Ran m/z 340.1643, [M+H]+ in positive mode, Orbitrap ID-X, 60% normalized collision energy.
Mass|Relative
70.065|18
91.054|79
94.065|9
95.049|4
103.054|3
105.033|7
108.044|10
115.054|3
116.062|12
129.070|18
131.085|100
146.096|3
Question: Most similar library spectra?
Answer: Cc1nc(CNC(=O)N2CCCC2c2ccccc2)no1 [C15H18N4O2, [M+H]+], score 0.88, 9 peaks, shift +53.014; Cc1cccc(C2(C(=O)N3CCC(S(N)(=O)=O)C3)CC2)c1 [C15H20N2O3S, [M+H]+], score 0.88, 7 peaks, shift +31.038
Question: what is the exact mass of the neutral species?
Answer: 339.1583
Question: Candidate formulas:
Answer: C15H25F3NO2P (-1.4 ppm), C16H25ClF3NO (-1.9 ppm), C19H21N3O3 (-3.7 ppm); 25 CHNOPSFCl formulas within 5 ppm
Question: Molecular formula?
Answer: C19H21N3O3
Question: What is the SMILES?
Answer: NC(=O)COc1ccc(NC(=O)N2CCCC2c2ccccc2)cc1
